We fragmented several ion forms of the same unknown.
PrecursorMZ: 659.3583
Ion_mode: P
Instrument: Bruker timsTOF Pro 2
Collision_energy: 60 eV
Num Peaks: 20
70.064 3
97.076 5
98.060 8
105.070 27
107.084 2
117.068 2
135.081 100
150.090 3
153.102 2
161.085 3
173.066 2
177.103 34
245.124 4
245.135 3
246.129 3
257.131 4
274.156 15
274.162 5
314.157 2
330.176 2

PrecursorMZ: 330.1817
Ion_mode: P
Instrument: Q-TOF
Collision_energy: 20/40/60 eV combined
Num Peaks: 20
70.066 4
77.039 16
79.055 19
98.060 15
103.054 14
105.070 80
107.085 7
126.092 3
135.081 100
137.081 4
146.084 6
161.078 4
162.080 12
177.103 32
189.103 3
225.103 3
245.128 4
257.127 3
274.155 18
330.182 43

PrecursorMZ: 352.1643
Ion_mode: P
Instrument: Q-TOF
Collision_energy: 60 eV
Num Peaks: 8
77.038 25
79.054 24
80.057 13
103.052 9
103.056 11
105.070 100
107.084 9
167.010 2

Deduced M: 329.1755 from 659.3583 as [2M+H]+; 329.1744 from 330.1817 as [M+H]+; 329.1751 from 352.1643 as [M+Na]+.
Q: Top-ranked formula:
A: C18H23N3O3
Q: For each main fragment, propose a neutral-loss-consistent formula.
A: from the [M+H]+ precursor, 274.155 C15H20N3O2+, 177.103 C10H13N2O+, 135.081 C9H11O+, 105.070 C8H9+, 79.055 C6H7+
Q: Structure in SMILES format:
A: CCC(=O)N1CCC(c2nc(Cc3cc(C)ccc3OC)no2)C1
